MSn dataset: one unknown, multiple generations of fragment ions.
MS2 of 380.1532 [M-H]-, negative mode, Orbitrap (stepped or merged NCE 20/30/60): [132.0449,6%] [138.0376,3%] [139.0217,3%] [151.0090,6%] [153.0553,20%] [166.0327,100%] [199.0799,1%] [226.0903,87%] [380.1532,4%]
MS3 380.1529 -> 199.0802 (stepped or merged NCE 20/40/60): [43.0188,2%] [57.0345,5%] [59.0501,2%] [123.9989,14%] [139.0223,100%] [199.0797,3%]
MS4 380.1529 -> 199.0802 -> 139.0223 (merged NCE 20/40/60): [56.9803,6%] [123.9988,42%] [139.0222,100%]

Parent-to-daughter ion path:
C19H26NO5S- -(C9H11NO3)-> C10H15O2S- -(C3H8O)-> C7H7OS-
Write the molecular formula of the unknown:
C19H27NO5S
Translate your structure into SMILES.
CCc1c(C)sc(NC(=O)C2CCCCC2C(=O)O)c1C(=O)OC(C)C
